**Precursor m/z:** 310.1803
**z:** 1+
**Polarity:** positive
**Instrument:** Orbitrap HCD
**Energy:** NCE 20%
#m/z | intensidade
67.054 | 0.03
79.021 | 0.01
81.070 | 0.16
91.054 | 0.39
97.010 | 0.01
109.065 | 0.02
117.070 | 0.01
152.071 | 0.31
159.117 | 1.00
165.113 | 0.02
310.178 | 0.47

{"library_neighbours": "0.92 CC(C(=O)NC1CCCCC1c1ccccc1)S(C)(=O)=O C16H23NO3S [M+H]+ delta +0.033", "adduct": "[M+H]+", "formula": "C20H23NO2", "fragments": "159.117 C12H15+; 152.071 C8H10NO2+; 91.054 C7H7+; 81.070 C6H9+", "groups": "amide, methoxy, benzene ring", "smiles": "COc1cccc(C(=O)NC(c2ccccc2)C2CCCC2)c1", "name": "N-[cyclopentyl(phenyl)methyl]-3-methoxybenzamide"}
